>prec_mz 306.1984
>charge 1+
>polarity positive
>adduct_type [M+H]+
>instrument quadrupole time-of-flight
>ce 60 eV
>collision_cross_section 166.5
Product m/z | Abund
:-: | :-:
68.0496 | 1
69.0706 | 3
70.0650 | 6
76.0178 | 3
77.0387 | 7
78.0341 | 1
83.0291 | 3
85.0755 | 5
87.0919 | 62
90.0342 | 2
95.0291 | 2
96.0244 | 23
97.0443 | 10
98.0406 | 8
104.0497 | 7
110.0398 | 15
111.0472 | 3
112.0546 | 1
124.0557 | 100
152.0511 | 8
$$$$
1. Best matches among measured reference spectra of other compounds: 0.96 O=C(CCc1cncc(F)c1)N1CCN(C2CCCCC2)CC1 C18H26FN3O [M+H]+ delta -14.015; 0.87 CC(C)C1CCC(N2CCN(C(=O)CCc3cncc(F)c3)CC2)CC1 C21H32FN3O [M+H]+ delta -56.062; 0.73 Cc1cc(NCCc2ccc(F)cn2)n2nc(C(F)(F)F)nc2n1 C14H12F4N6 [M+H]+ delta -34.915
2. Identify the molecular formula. C17H24FN3O
3. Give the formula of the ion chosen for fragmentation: C17H25FN3O+
4. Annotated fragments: 152.0511 C8H7FNO+, 124.0557 C7H7FN+, 110.0398 C6H5FN+, 104.0497 C7H6N+, 98.0406 C5H5FN+, 96.0244 C5H3FN+, 87.0919 C4H11N2+, 77.0387 C6H5+
5. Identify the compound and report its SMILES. C1CN(C(=O)CCc2cncc(F)c2)CCN1C1CCCC1
